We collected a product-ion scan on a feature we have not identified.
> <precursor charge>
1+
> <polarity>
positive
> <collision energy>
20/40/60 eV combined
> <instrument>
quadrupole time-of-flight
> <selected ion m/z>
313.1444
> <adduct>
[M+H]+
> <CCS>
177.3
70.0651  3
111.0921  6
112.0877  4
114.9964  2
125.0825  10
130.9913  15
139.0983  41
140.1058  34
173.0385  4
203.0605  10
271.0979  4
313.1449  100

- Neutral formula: C12H20N6O2S
- Structure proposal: CC(C)c1nc(NS(=O)(=O)c2cnn(C(C)C)c2)n(C)n1
